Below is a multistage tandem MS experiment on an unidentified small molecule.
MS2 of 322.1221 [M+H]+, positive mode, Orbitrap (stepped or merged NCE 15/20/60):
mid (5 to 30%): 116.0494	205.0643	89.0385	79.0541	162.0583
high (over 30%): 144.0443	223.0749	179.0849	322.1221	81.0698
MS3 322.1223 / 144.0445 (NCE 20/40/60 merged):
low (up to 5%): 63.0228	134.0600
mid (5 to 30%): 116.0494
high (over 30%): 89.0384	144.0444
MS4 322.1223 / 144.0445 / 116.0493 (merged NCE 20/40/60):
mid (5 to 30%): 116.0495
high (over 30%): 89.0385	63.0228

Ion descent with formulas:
C15H20N3O3S+, minus C6H14N2O2S gives C9H6NO+, minus CO gives C8H6N+
Question: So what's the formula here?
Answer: C15H19N3O3S
Question: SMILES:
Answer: C1(CS(N)(=O)=O)CCCN(C(=O)c2cc3ccccc3[nH]2)C1
